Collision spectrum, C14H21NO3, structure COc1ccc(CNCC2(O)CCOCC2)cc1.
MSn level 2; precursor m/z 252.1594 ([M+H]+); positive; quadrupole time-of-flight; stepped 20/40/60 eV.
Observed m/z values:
strong (>30%): 121.0658 [C8H9O+]
medium (5-30%): 77.0397 [C6H5+] 78.0473 [C6H6+] 91.0554 [C7H7+]
weak (<5%): 106.0422 [C7H6O+]
CCS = 163.0
